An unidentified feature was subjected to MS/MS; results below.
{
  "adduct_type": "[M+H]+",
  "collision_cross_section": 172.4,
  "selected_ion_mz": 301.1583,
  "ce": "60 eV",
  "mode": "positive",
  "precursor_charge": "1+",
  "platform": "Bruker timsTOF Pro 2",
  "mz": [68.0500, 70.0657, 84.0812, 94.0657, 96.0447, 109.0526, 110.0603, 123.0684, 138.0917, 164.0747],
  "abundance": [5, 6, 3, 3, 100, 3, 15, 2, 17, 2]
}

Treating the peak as [M+H]+ leaves a neutral of 301.1583 - 1.0073 = 300.1510 Da.
Neutral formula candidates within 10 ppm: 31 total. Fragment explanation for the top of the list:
C12H18F2N6O 0.0 ppm, 100%
C14H24N2O3S +0.9 ppm, 100%
C15H17FN6 +3.8 ppm, 100%
Coverage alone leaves C14H24N2O3S and C15H17FN6 tied. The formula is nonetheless C14H24N2O3S (+0.9 ppm, RDBE 4).
Fragments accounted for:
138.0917 C8H12NO+, loss of C6H13NO2S
110.0603 C6H8NO+, loss of C8H17NO2S
96.0447 C5H6NO+, loss of C9H19NO2S
70.0657 C4H8N+, loss of C10H17NO3S; pyrrolinium (proline/pyrrolidine immonium)
68.0500 C4H6N+, loss of C10H19NO3S
What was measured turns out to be CCCc1nc(C)c(CN2CCC(CS(C)(=O)=O)C2)o1, i.e. C14H24N2O3S.
